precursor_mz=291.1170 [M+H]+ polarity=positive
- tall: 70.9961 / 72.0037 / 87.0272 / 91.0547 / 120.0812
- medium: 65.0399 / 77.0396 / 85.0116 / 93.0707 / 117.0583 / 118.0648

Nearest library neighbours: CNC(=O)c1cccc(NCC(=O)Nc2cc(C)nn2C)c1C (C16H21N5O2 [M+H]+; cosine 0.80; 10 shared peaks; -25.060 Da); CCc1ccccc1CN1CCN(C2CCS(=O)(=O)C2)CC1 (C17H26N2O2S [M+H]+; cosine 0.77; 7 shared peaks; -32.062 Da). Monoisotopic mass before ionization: 290.1089. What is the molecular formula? C15H18N2O2S. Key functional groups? amide, lactam, thioether, benzene ring. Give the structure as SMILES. CSC1(C(=O)N2CC(=O)N(C)c3ccccc3C2)CC1. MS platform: Bruker timsTOF Pro 2. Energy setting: 60 eV.
